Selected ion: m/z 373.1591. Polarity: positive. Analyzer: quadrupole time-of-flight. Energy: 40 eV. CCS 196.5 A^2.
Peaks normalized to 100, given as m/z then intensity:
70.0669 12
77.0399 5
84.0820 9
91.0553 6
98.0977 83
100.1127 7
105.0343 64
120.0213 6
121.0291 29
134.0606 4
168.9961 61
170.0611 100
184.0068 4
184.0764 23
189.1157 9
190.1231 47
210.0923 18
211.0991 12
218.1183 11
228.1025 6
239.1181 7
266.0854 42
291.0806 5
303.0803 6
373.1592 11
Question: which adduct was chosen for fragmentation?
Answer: [M+H]+
Question: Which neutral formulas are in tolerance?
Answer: C20H21F5O (+1.5 ppm), C20H24N2O3S (+2.8 ppm), C22H22F2O3 (-5.0 ppm), C12H21ClN10O2 (-5.2 ppm); 93 CHNOPSFCl formulas within 10 ppm
Question: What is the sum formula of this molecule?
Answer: C20H24N2O3S
Question: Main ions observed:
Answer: 168.9961 C7H5O3S+; 105.0343 C7H5O+; 98.0977 C6H12N+
Question: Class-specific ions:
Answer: 105.0343 = benzoyl, 77.0399 = phenyl
Question: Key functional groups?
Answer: amide; sulfonamide; benzene ring
Question: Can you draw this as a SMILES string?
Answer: Cc1ccccc1NC(=O)c1cccc(S(=O)(=O)N2CCCCCC2)c1
